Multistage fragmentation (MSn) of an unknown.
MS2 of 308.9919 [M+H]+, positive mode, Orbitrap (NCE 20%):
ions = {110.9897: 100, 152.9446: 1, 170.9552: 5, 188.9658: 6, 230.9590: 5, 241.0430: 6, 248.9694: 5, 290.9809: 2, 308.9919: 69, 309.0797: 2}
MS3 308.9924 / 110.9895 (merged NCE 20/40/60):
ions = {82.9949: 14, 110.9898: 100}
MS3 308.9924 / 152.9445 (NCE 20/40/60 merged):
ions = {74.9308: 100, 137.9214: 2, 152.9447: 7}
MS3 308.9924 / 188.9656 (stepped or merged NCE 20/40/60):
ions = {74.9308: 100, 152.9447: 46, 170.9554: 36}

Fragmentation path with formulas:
C13H10ClN2OS2+, minus C8H7ClN2S gives C5H3OS+
- Top-ranked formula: C13H9ClN2OS2
- SMILES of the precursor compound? c1c(C)c(Cl)cc2nc(NC(=O)c3cccs3)sc12
